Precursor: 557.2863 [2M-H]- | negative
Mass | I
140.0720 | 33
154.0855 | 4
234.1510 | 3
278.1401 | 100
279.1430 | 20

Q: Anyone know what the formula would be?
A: C15H21NO4
Q: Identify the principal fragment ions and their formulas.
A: 278.1401 C15H20NO4-; 234.1510 C14H20NO2-; 154.0855 C8H12NO2-; 140.0720 C7H10NO2-
Q: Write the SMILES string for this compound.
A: O=C(NC1CC2CC2(C(=O)O)C1)C1CC2CCC(C1)O2
Q: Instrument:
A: Bruker timsTOF Pro 2
Q: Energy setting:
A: 60 eV
Q: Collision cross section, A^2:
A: 233.3
